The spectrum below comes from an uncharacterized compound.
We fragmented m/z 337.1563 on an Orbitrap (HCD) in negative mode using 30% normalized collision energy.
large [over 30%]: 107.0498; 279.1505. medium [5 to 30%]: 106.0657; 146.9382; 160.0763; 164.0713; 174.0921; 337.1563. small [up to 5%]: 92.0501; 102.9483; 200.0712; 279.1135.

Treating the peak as [M-H]- leaves a neutral of 337.1563 + 1.0073 = 338.1636 Da.
Considering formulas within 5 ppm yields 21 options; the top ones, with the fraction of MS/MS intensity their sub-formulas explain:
C13H22N8OS -0.4 ppm, 94%
C20H22N2O3 +1.6 ppm, 94%
C15H23ClN6O +4.1 ppm, 94%
Equal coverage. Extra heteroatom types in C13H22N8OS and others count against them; C20H22N2O3 stands (+1.6 ppm, RDBE 11).
Fragment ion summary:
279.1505 C18H19N2O-, loss of C2H2O2
200.0712 C12H10NO2-, loss of C8H11NO
174.0921 C11H12NO-, loss of C9H9NO2
164.0713 C9H10NO2-, loss of C11H11NO
160.0763 C10H10NO-, loss of C10H11NO2
107.0498 C7H7O-, loss of C13H14N2O2
106.0657 C7H8N-, loss of C13H13NO3
92.0501 C6H6N-, loss of C14H15NO3
Rough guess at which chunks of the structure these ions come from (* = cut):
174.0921 *CC1CC(=O)N(c2ccccc2)C1
164.0713 *NC(=O)COc1ccccc1C
160.0763 *C1CC(=O)N(c2ccccc2)C1
107.0498 *Oc1ccccc1C
Match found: C20H22N2O3 / N(CC1CC(=O)N(c2ccccc2)C1)C(=O)COc1ccccc1C
